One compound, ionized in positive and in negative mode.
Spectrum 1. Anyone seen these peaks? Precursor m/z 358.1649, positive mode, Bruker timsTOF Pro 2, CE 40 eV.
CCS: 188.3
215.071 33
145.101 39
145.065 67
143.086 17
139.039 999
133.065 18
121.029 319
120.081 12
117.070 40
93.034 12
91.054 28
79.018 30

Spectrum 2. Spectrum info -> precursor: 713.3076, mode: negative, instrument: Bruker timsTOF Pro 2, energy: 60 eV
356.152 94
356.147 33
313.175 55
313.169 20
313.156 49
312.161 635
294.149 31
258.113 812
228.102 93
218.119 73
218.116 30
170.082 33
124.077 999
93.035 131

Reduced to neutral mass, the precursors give 357.1576 from 358.1649 as [M+H]+; 357.1574 from 713.3076 as [2M-H]-.
1. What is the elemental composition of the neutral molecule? C20H23NO5
2. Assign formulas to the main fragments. from the [2M-H]- precursor, 356.152 C20H22NO5-, 312.161 C19H22NO3-, 258.113 C15H16NO3-, 124.077 C7H10NO-, 93.035 C6H5O-
3. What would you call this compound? 2-methyl-5-{[N-methyl-1-(2-phenyloxan-3-yl)formamido]methyl}furan-3-carboxylic acid
4. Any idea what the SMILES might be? Cc1oc(CN(C)C(=O)C2CCCOC2c2ccccc2)cc1C(=O)O
